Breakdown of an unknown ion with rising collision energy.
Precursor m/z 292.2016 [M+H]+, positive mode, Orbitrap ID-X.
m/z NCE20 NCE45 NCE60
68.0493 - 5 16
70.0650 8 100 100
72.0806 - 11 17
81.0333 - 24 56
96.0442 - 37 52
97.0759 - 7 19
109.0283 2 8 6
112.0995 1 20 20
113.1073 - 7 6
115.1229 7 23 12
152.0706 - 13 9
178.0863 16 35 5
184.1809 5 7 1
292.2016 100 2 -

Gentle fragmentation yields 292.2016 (C16H26N3O2+) as the main ion, while stronger fragmentation makes 70.0650 (C4H8N+) the main ion.
1. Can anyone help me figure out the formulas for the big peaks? 178.0863 C10H12NO2+, 152.0706 C8H10NO2+, 115.1229 C6H15N2+, 112.0995 C6H12N2+, 97.0759 C5H9N2+, 96.0442 C5H6NO+, 81.0333 C5H5O+, 72.0806 C4H10N+
2. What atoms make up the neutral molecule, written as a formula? C16H25N3O2
3. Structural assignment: CCN1CCN(C2CCN(C(=O)Cc3ccco3)C2)CC1
